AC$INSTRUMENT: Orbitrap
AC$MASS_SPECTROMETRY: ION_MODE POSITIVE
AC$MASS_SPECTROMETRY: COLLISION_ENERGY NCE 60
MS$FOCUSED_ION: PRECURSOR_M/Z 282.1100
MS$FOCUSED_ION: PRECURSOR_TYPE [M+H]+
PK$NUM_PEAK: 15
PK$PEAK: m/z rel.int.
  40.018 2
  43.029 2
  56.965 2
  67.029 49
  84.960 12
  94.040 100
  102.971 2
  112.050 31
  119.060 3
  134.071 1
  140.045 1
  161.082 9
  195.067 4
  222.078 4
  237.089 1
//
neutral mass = 281.1025
fragments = 195.067 C11H7N4+; 161.082 C8H9N4+; 94.040 C4H4N3+
formula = C13H11N7O
rdbe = 12
groups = amide, benzene ring
smiles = Nc1nccnc1C(=O)Nc1ccccc1-c1ncn[nH]1
